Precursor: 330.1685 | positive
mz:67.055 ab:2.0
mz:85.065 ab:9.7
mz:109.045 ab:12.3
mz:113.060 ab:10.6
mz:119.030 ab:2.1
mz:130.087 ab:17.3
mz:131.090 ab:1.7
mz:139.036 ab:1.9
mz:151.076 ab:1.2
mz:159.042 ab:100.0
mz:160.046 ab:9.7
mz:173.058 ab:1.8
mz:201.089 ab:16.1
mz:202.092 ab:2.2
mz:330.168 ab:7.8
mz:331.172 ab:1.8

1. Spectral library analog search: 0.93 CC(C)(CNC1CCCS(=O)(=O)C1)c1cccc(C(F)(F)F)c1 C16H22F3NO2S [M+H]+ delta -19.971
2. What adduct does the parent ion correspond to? [M+H]+
3. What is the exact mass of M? 329.1603
4. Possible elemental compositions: C14H23F4NO3 (-0.6 ppm), C13H24N5O3P (-1.4 ppm), C11H27N3O6S (-2.5 ppm), C17H22F3NO2 (+2.9 ppm), C16H24FNO5 (-8.0 ppm); 37 CHNOPSFCl formulas within 10 ppm
5. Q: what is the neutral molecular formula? C17H22F3NO2
6. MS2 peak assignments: 201.089 C11H12F3+, 159.042 C8H6F3+, 130.087 C6H12NO2+, 113.060 C6H9O2+, 109.045 C7H6F+
7. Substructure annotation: amide, benzene ring, trifluoromethyl
8. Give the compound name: N-{1-[3-(trifluoromethyl)phenyl]butyl}oxane-4-carboxamide
9. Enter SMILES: C(F)(F)(F)c1cccc(C(CCC)NC(=O)C2CCOCC2)c1
10. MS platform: Bruker timsTOF Pro 2
11. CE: stepped 20/40/60 eV
12. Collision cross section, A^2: 178.3
